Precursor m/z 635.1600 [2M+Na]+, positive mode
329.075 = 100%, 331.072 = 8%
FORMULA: C12H16F2N2O3S
INSTRUMENT: Bruker timsTOF Pro 2
COLLISION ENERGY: 40 eV
CCS: 227.7
